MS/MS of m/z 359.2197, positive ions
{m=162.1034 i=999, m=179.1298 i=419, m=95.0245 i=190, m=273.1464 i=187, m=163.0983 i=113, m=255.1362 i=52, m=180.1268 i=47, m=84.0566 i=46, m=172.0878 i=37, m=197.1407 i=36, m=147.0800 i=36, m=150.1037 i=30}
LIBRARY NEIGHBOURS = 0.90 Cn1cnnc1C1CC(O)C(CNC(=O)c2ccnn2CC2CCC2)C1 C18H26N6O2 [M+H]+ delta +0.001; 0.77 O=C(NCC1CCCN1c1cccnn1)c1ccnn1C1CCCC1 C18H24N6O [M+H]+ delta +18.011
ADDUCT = [M+H]+
FORMULA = C18H26N6O2
SMILES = Cn1cnnc1C1CC(O)C(CNC(=O)c2ccnn2C2CCCC2)C1
INSTRUMENT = Bruker timsTOF Pro 2
COLLISION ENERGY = 40 eV
CCS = 190.0
